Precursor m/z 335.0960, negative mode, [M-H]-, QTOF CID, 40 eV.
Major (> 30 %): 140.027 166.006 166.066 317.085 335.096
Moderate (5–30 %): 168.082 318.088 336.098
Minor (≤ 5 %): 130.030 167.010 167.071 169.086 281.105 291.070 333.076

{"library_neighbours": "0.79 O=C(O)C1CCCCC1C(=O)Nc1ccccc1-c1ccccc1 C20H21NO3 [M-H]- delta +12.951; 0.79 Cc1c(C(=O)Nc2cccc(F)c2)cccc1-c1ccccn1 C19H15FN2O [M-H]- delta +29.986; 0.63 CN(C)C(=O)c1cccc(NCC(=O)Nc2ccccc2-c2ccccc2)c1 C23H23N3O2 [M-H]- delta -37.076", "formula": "C20H17ClN2O", "fragments": "317.085 C20H14ClN2-, 166.066 C12H8N-, 166.006 C8H5ClNO-", "smiles": "Cc1cc(Cl)ccc1NC(=O)c1cccc(-c2ccccn2)c1C"}
